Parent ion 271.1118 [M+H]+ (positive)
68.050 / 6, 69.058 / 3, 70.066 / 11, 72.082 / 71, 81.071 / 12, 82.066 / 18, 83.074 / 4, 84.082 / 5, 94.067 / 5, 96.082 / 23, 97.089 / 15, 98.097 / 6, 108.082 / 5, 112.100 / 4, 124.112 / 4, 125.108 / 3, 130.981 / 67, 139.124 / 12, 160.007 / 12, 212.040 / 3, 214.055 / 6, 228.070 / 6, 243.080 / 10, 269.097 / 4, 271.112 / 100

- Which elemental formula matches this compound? C12H18N2O3S
- Which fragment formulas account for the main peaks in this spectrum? 160.007 C5H6NO3S+; 139.124 C8H15N2+; 130.981 C4H3O3S+; 97.089 C6H11N+; 96.082 C6H10N+; 82.066 C5H8N+; 81.071 C6H9+; 72.082 C4H10N+
- Inferred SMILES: CN1CCC2CCC(C1)N2S(=O)(=O)c1ccoc1
- Instrument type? Bruker timsTOF Pro 2
- Energy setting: 40 eV
- CCS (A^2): 154.3
